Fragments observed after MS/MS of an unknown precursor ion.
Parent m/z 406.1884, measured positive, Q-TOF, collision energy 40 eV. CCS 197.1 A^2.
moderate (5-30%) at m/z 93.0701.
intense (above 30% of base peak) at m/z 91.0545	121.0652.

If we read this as [M+H]+, the neutral should be 406.1884 - 1.0073 = 405.1811 Da.
Accurate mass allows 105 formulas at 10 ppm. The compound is C22H23N5O3 (+2.6 ppm, 14 rings plus double bonds).
Peak-by-peak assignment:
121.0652 C8H9O+, loss of C14H15N5O2
93.0701 C7H9+, loss of C15H15N5O3
91.0545 C7H7+, loss of C15H17N5O3; benzyl/tropylium
Compound: CCCCn1c(=O)[nH]c(=O)c2c1nc(-c1ccccn1)n2Cc1ccccc1OC; Formula: C22H23N5O3
